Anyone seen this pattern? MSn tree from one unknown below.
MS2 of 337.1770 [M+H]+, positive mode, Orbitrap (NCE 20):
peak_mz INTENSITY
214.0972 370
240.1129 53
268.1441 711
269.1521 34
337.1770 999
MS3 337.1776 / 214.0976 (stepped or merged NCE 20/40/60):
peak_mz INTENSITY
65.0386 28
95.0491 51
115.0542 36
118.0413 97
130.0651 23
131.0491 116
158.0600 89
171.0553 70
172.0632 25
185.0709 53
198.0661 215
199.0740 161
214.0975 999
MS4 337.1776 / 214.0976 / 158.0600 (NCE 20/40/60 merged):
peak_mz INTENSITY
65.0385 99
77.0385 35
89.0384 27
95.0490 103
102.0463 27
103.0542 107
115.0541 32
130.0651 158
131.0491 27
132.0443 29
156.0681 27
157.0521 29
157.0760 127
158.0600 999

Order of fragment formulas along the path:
C18H21N6O+, minus C6H9N3 gives C12H12N3O+, minus C2H4N2 gives C10H8NO+
FORMULA: C18H20N6O
SMILES: COc1ccccc1-c1ccc(N2CCC(n3ccnn3)CC2)nn1
